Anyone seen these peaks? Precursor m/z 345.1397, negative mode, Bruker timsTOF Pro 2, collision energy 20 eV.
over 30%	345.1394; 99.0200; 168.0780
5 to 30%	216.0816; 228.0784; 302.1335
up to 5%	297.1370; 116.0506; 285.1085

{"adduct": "[M-H]-", "candidate_formulas": "C10H22N10S2 (-0.2 ppm), C11H28Cl2N6S (-1.0 ppm), C17H22N4O2S (+1.8 ppm), C22H22N2S (-9.8 ppm); 69 CHNOPSFCl formulas within 10 ppm", "formula": "C17H22N4O2S", "precursor_ion": "C17H21N4O2S-", "neutral_losses": "CHNO (isocyanic acid) to 302.1335; CH4S (methanethiol) to 297.1370", "smiles": "CSC1CCN(C(=O)C(Cc2c[nH]c3ccccc23)NC(N)=O)C1"}
